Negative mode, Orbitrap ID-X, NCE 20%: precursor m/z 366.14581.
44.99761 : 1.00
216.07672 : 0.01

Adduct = [M+HCOO]-
Neutral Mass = 321.1477
Formula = C19H19N3O2
Smiles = O=C(NCCc1ccccc1)NCc1ccc(-c2ccco2)nc1
